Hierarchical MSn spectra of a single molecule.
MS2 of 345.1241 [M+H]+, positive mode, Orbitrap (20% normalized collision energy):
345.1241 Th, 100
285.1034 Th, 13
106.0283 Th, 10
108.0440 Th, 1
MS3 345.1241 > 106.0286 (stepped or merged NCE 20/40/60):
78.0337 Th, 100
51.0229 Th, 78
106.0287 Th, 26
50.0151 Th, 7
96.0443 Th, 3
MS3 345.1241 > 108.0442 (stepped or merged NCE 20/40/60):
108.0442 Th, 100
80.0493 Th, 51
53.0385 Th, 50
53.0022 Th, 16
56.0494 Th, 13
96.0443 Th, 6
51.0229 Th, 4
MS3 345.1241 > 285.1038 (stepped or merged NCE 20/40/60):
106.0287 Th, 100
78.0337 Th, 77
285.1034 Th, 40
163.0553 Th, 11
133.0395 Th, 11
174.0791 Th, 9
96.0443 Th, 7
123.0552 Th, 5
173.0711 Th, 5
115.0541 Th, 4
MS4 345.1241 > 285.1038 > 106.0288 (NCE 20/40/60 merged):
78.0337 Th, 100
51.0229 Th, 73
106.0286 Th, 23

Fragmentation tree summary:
C18H18FN2O4+ -(C12H14FNO3)-> C6H4NO+
C18H18FN2O4+ -(C12H12FNO3)-> C6H6NO+
C18H18FN2O4+ -(C2H4O2)-> C16H14FN2O2+ -(C10H10FNO)-> C6H4NO+
1. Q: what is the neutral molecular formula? C18H17FN2O4
2. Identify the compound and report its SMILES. COC(=O)C1CC(Oc2ccccc2F)CN1C(=O)c1cccnc1
